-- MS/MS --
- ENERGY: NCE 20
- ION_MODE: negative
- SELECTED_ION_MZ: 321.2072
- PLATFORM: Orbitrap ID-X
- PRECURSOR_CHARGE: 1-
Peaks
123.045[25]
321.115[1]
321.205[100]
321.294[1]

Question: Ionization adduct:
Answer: [M-H]-
Question: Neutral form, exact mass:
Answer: 322.2144
Question: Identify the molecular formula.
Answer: C19H30O4
Question: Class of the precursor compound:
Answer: Fatty alcohols
Question: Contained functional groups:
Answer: ketone, phenol, alcohol, benzene ring, long alkyl chain
Question: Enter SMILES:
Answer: CC(O)CCCCCCCCCC(=O)Cc1cc(O)cc(O)c1
